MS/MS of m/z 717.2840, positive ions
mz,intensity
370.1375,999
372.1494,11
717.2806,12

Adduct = [2M+Na]+
Neutral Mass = 347.1481
Formula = C17H21N3O5
Fragments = 370.1375 C17H21N3NaO5+
Rdbe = 9
Instrument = Bruker timsTOF Pro 2
Collision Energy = stepped 20/40/60 eV
Ccs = 256.2
